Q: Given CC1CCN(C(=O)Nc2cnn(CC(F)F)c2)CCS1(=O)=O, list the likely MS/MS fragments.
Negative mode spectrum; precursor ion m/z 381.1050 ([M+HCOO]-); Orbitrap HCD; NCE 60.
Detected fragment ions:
63.9619  100 O2S-
64.9697  11 HO2S-
90.9853  6 C2H3O2S-
162.0587  4 C6H12NO2S-
